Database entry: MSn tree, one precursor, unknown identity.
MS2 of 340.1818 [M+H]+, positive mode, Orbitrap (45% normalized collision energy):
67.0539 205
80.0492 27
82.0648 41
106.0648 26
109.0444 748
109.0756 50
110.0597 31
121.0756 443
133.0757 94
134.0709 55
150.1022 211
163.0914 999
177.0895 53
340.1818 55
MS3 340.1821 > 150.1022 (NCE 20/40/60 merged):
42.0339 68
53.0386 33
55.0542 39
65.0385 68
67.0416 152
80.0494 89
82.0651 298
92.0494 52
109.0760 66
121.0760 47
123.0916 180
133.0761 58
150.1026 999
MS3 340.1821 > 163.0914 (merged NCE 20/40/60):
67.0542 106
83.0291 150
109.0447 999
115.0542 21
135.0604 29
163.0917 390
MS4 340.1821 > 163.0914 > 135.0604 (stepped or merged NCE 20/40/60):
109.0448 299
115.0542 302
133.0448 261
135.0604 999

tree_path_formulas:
C20H23FN3O+ -(C12H11FO)-> C8H12N3+
C20H23FN3O+ -(C9H11N3O)-> C11H12F+ -(C2H4)-> C9H8F+
Formula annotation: C20H22FN3O. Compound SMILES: C1CCCC1(C(=O)N1CCc2nc(C)ncc2C1)c1cccc(F)c1.
